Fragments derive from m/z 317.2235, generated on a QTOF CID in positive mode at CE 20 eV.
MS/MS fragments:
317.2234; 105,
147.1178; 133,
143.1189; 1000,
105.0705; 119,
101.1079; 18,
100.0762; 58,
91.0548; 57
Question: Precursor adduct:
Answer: [M+H]+
Question: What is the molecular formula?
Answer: C19H28N2O2
Question: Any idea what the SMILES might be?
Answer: CCC(C)C(C(=O)N1CCCN(C(C)=O)CC1)c1ccccc1
